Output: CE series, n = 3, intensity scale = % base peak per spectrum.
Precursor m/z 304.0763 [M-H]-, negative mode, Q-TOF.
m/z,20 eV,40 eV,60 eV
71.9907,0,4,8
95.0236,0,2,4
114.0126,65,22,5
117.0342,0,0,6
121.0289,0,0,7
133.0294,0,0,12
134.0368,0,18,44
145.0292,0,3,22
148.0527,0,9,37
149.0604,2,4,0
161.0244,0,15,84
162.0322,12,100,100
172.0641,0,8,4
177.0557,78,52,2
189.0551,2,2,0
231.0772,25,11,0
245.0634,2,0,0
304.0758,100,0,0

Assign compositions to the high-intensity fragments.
177.0557 C10H9O3-; 145.0292 C9H5O2-; 133.0294 C8H5O2-; 114.0126 C3H4N3S-
Elemental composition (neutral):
C14H15N3O3S
What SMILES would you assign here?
COc1ccc2c(c1)CC(C(=O)Nc1nc(C)ns1)CO2
